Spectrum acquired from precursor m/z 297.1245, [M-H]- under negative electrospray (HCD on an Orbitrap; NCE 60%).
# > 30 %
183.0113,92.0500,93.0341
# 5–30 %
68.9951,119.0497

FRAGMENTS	119.0497 C8H7O-, 93.0341 C6H5O-, 92.0500 C6H6N-
FORMULA	C17H18N2O3
RDBE	10
GROUPS	carboxylic acid; tertiary amine; benzene ring; pyridine
SMILES	O=C(O)c1cccc2c1OCCN(CCc1cccnc1)C2
